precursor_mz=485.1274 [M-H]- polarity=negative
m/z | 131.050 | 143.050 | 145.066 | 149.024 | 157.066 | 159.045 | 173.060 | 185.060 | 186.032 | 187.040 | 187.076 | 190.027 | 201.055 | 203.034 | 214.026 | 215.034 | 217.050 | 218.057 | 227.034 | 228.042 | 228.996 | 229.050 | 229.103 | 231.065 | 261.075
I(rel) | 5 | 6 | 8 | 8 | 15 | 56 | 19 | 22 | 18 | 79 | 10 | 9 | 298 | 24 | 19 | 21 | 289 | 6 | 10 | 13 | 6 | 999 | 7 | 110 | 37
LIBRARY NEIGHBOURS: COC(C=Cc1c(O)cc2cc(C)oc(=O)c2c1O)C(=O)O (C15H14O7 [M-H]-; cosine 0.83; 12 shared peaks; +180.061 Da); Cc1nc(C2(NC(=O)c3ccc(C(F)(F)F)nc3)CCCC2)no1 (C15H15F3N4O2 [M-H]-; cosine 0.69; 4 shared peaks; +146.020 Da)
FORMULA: C21H26O13
FRAGMENTS: 231.065 C13H11O4-, 229.050 C13H9O4-, 217.050 C12H9O4-, 201.055 C12H9O3-, 187.040 C11H7O3-
CLASS: Benzoxepines
GROUPS: lactone; phenol; alcohol; methoxy; benzene ring
SMILES: COC1CC(OC(O)C(O)C(O)C(O)C(O)CO)c2c(cc3cc(C)oc(=O)c3c2O)OC1=O
INSTRUMENT: Orbitrap ID-X
COLLISION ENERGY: NCE 60
